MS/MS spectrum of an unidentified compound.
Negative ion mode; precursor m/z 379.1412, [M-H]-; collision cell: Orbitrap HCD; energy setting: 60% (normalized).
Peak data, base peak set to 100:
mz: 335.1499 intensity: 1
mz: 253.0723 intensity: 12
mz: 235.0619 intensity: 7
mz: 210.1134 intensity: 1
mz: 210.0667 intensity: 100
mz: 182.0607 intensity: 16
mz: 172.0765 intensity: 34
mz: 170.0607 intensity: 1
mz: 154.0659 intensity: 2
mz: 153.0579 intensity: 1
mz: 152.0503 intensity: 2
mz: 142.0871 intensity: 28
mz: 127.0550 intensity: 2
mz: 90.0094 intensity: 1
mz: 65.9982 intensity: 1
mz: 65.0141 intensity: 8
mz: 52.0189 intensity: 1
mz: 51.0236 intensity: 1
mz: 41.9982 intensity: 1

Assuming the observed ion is [M-H]-, M is 379.1412 + 1.0073 = 380.1485 Da.
54 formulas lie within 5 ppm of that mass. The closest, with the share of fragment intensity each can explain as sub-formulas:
C20H20N4O4 +0.1 ppm, 100%
C10H18F2N10O4 +1.1 ppm, 100%
C14H21N8O3P +2.8 ppm, 100%
Fragment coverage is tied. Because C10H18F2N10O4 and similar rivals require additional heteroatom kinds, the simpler C20H20N4O4 is chosen (+0.1 ppm; RDBE 13).
Subformula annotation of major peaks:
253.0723 C13H9N4O2-, loss of C7H10O2
235.0619 C13H7N4O-, loss of C7H12O3
210.0667 C12H8N3O-, loss of C8H11NO3
142.0871 C7H12NO2-, loss of C13H7N3O2
Structural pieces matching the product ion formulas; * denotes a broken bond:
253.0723 *NC(=O)c1c[nH]n2c(=O)cc(-c3ccccc3)nc12
210.0667 *c1c[nH]n2c(=O)cc(-c3ccccc3)nc12
142.0871 *NC1CCCCC1C(=O)O
Best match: O=C(NC1CCCCC1C(=O)O)c1c[nH]n2c(=O)cc(-c3ccccc3)nc12 [C20H20N4O4]
